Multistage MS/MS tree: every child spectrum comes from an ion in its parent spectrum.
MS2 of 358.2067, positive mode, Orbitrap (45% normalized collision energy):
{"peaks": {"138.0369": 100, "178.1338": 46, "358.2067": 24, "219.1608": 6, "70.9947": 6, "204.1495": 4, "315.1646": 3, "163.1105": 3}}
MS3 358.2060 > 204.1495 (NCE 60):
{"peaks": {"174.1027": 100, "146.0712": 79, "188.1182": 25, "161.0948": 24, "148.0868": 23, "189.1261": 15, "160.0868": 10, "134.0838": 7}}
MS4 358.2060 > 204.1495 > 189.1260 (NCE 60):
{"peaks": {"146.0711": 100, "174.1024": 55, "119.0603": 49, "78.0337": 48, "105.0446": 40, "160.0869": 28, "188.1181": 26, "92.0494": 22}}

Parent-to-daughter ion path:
C19H28N5S+ -(C7H10N2S)-> C12H18N3+ -(CH3)-> C11H15N3+
- State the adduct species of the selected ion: [M+H]+
- Formula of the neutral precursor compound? C19H27N5S
- Any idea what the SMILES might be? CC(C)(C)c1cc(N2CCN(Cc3csc(C4CC4)n3)CC2)ncn1
